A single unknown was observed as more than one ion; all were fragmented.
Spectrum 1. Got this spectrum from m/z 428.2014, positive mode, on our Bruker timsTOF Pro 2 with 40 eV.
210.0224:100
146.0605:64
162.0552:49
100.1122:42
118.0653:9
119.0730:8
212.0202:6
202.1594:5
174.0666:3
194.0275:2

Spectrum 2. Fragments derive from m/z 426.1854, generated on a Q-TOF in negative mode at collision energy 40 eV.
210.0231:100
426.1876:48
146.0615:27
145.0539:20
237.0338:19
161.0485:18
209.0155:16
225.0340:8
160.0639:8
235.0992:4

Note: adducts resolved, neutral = 427.1941 from 428.2014 as [M+H]+, 427.1927 from 426.1854 as [M-H]-.
FORMULA	C23H29N3O3S
FRAGMENTS	from the [M-H]- precursor, 237.0338 C10H9N2O3S-; 225.0340 C9H9N2O3S-; 210.0231 C9H8NO3S-; 146.0615 C9H8NO-; 145.0539 C9H7NO-
SMILES	CC1CCN(C(CNS(=O)(=O)c2ccc3c(c2)CCC(=O)N3)c2ccccc2)CC1
